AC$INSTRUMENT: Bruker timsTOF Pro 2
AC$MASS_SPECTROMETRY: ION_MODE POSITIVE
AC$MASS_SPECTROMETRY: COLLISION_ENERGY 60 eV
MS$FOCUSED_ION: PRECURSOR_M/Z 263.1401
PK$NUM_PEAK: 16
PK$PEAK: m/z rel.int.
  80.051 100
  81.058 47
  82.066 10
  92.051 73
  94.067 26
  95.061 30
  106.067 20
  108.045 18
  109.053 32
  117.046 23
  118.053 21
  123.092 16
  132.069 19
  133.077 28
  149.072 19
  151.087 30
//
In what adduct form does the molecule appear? [M+H]+
Suggest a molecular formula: C14H18N2O3
Structure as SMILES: Cc1ccc2c(n1)OCCN2C(=O)C1CCOCC1
